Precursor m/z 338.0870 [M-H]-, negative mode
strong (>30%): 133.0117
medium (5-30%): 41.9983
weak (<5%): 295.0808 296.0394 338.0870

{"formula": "C19H17NO3S", "rdbe": "12", "smiles": "CCCOC(=O)c1ccc(NC(=O)c2csc3ccccc23)cc1", "instrument": "Orbitrap ID-X", "collision_energy": "NCE 45%"}
